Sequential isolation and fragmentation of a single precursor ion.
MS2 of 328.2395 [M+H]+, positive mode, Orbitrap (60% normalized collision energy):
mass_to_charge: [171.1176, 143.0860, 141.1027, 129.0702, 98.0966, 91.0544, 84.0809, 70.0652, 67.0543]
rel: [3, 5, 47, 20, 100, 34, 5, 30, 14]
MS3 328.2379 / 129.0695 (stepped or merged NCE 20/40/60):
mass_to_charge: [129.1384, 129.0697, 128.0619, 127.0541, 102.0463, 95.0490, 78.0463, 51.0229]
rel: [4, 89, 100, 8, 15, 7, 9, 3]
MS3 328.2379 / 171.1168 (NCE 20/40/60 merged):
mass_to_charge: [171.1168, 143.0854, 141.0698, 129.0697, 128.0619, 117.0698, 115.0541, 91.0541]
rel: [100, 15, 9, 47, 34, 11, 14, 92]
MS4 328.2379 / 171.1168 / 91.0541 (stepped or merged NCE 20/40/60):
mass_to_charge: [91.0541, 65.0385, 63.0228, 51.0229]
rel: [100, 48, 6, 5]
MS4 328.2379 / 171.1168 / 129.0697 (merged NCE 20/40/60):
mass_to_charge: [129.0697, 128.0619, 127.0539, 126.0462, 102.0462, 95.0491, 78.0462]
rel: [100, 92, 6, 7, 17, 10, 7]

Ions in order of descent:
C20H30N3O+, minus C10H21N3O gives C10H9+
C20H30N3O+, minus C7H15N3O gives C13H15+, minus C6H8 gives C7H7+
C20H30N3O+, minus C7H15N3O gives C13H15+, minus C3H6 gives C10H9+
Question: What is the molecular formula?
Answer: C20H29N3O
Question: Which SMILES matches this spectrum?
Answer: CN1CCCC(NC(=O)N2C3CCC2CC(c2ccccc2)C3)C1
